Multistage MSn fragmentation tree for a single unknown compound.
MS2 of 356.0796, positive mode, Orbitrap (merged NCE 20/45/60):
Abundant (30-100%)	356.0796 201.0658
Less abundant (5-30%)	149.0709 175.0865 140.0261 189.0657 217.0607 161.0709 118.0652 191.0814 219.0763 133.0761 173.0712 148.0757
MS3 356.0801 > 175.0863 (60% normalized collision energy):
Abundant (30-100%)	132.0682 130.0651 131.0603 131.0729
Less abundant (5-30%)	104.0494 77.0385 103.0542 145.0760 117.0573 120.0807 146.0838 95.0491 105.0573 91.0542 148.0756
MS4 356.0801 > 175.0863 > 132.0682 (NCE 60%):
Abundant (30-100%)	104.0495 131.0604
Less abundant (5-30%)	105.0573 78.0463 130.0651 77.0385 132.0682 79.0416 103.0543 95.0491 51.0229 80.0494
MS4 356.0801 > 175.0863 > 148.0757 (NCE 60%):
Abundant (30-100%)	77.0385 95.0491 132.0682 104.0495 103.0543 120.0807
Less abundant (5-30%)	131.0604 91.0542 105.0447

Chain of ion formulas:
C18H15ClN3O3+ -(C8H4ClNO2)-> C10H11N2O+ -(C2H3O)-> C8H8N2+
C18H15ClN3O3+ -(C8H4ClNO2)-> C10H11N2O+ -(CHN)-> C9H10NO+
What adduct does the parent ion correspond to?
[M+H]+
Which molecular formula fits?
C18H14ClN3O3
Molecular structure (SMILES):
C1(=O)c2oc3nc(C)cc(C)c3c2NC(=O)CN1c1cccc(Cl)c1
